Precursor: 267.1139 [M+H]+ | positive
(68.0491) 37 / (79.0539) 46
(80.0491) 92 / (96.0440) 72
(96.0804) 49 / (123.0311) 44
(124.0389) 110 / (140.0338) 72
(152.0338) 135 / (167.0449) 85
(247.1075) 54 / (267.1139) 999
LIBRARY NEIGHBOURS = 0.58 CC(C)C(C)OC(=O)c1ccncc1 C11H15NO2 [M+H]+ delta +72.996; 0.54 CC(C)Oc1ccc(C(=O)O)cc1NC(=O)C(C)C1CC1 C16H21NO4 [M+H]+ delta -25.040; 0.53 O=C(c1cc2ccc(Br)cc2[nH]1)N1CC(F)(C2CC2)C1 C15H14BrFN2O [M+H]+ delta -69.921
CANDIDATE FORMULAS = C13H15FN2O3 (-0.2 ppm), C10H20Cl2N4 (+0.5 ppm), C8H15F5N2O2 (+4.7 ppm); 11 CHNOPSFCl formulas within 5 ppm
FORMULA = C13H15FN2O3
FRAGMENTS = 247.1075 C13H15N2O3+; 167.0449 C7H7N2O3+; 152.0338 C7H6NO3+; 124.0389 C6H6NO2+; 96.0804 C6H10N+; 96.0440 C5H6NO+; 80.0491 C5H6N+; 79.0539 C6H7+
SMILES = O=C(O)c1cncc(C(=O)NC2CCCCC2F)c1
INSTRUMENT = Orbitrap ID-X
COLLISION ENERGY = NCE 15/20/60 merged
